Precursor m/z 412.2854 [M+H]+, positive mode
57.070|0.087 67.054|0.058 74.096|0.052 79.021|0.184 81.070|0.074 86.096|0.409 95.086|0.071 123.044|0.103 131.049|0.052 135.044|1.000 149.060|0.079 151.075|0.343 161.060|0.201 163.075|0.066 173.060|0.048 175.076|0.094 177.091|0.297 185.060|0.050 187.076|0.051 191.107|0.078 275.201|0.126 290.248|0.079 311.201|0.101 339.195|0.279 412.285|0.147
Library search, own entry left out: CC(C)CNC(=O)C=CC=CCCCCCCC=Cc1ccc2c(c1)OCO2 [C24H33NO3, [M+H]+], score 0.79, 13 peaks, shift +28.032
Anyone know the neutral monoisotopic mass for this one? 411.2773
Give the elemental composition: C26H37NO3
Annotated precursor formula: C26H38NO3+
Fragmentation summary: 339.195 C22H27O3+, 177.091 C11H13O2+, 161.060 C10H9O2+, 135.044 C8H7O2+, 86.096 C5H12N+
Q: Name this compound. Brachystamide b
Give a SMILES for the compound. CC(C)CNC(=O)C=CC=CCCCCCCCCC=Cc1ccc2c(c1)OCO2
List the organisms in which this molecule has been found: Piper retrofractum, Piper sarmentosum, among others
Instrument: Orbitrap ID-X
Collision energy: NCE 30
